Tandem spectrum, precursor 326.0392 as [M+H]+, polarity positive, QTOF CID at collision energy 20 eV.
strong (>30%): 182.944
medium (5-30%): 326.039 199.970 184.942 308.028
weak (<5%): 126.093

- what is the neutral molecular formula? C14H16BrNO3
- 2D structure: O=C(NC1CCC(C(=O)O)CC1)c1ccccc1Br
